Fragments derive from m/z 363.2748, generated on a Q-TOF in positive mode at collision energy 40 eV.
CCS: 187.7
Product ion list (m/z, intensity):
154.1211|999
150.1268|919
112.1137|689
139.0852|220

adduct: [M+NH4]+
formula: C20H31N3O2
smiles: CN1CCN(C(=O)C2(C)CC=CC2)CC1CNC(=O)C1(C)CC=CC1
